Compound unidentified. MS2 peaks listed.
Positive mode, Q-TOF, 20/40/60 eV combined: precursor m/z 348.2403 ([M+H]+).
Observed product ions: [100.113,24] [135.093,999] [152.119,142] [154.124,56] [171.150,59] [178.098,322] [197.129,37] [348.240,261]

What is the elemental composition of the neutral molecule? C18H29N5O2
Structural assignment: O=C(NCCC(=O)N1CCCCCC1)NCc1cn2c(n1)CCCC2
